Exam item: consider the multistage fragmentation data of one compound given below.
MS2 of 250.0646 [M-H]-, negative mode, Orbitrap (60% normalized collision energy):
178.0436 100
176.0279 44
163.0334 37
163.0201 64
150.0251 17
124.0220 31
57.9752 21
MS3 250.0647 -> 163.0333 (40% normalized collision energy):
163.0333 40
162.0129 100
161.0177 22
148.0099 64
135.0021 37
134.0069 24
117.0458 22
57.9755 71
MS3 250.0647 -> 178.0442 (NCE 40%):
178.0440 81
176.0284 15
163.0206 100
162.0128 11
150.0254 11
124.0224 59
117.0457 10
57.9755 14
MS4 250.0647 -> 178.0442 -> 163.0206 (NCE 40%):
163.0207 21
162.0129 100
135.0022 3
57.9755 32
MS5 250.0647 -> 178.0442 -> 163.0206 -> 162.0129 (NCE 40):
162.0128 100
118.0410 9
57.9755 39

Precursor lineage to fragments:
C11H12N3O2S- -(C3H5NO2)-> C8H7N2S-
C11H12N3O2S- -(C3H4O2)-> C8H8N3S- -(CH3)-> C7H5N3S- -(H)-> C7H4N3S-
{"formula": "C11H13N3O2S", "smiles": "Cc1sc2ncnc(NC(C)C(=O)O)c2c1C"}
